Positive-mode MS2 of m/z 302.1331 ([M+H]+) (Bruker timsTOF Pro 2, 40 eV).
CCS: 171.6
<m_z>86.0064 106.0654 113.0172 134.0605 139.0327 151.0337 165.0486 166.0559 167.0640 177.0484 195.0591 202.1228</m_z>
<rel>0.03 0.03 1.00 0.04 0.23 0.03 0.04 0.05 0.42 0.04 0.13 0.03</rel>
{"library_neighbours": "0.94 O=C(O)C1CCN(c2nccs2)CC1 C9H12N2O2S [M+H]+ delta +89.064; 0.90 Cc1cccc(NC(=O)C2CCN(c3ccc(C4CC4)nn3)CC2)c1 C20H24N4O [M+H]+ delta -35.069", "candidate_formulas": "C10H18F3N3O4 (+2.9 ppm), C16H19N3OS (+3.1 ppm), C18H17F2NO (-6.6 ppm), C13H15N7O2 (-9.6 ppm); 31 CHNOPSFCl formulas within 10 ppm", "formula": "C16H19N3OS", "fragments": "195.0591 C9H11N2OS+; 167.0640 C8H11N2S+; 166.0559 C8H10N2S+; 139.0327 C6H7N2S+; 113.0172 C4H5N2S+", "smiles": "N1(c2nccs2)CCC(C(=O)N(C)c2ccccc2)CC1"}
